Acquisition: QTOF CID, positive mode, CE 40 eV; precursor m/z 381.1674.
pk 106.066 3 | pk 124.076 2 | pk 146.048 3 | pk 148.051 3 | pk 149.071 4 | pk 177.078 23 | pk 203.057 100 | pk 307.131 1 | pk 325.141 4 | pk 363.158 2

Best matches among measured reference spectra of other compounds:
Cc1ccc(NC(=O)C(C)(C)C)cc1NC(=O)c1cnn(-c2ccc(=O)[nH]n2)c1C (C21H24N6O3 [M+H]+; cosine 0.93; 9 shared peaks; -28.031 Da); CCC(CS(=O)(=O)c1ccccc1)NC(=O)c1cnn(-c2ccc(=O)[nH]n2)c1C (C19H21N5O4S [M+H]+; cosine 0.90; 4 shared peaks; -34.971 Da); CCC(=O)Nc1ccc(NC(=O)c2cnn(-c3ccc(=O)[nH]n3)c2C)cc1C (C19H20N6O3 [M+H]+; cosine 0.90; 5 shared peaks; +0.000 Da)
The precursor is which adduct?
[M+H]+
What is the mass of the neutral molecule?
380.1597
Formula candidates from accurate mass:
C19H20N6O3 (+1.1 ppm), C11H24N8O5S (+2.9 ppm), C17H30FO4PS (+3.9 ppm), C30H20 (+9.5 ppm); 104 CHNOPSFCl formulas within 10 ppm
Write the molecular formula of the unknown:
C19H20N6O3
What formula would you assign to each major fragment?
203.057 C9H7N4O2+, 177.078 C8H9N4O+, 149.071 C8H9N2O+
Propose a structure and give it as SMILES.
CCC(=O)Nc1ccc(C)c(NC(=O)c2cnn(-c3ccc(=O)[nH]n3)c2C)c1
